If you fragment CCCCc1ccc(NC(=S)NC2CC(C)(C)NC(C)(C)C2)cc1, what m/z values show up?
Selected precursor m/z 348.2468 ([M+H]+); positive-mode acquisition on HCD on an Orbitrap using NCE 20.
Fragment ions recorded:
strong (>30%): 58.0650 123.1166 209.1105 348.2459
medium (5-30%): 140.1432 199.1262 275.1577 331.2197
weak (<5%): 84.0806 157.1697
